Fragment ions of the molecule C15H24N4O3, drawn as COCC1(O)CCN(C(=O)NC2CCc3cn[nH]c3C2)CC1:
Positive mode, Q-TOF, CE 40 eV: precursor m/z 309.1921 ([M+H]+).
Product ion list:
(77.040, 0.03)
(79.055, 0.05) [C6H7+]
(80.050, 0.04) [C5H6N+]
(81.058, 0.06) [C5H7N+]
(94.066, 0.08) [C6H8N+]
(96.081, 1.00) [C6H10N+]
(98.097, 0.03) [C6H12N+]
(99.081, 0.05) [C6H11O+]
(121.077, 0.54) [C7H9N2+]
(128.108, 0.18) [C7H14NO+]
(146.119, 0.05) [C7H16NO2+]
Ion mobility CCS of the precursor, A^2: 176.3
